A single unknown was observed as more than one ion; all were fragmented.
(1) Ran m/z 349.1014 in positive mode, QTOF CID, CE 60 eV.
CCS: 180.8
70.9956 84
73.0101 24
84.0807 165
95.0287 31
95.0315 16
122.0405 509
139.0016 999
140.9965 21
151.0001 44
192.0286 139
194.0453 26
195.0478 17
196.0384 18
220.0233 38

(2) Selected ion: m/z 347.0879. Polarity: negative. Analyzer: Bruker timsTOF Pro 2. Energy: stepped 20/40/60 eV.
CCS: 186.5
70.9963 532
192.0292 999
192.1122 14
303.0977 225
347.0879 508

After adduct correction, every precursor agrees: 348.0941 from 349.1014 as [M+H]+; 348.0952 from 347.0879 as [M-H]-.
Question: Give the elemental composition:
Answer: C17H17FN2O3S
Question: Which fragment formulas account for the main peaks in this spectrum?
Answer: from the [M+H]+ precursor, 220.0233 C11H7FNOS+, 192.0286 C10H7FNS+, 95.0287 C6H4F+, 84.0807 C5H10N+
Question: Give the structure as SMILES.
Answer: Cc1nc(-c2ccc(F)cc2)sc1C(=O)N1CCCC(C(=O)O)C1
